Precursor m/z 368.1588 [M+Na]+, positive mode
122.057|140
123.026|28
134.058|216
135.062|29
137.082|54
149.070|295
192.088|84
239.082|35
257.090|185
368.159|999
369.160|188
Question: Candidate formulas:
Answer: C18H23N3O4 (+2.1 ppm), C10H27N5O6S (+4.0 ppm), C14H27F3NO3P (+4.4 ppm), C9H28N7O3PS (-4.7 ppm); 48 CHNOPSFCl formulas within 10 ppm
Question: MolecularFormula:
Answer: C18H23N3O4
Question: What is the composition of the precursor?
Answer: C18H23N3NaO4+
Question: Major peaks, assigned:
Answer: 257.090 C12H14N2NaO3+; 192.088 C8H13N2NaO2+; 149.070 C8H9N2O+; 134.058 C6H9NNaO+; 122.057 C5H9NNaO+
Question: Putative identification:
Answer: N-(2-oxoazepan-3-yl)-2-[4-(2-oxopyrrolidin-1-yl)phenoxy]acetamide
Question: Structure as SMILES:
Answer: O=C(COc1ccc(N2CCCC2=O)cc1)NC1CCCCNC1=O
Question: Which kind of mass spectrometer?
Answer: Bruker timsTOF Pro 2
Question: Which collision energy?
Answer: 40 eV
Question: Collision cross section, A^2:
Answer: 255.2
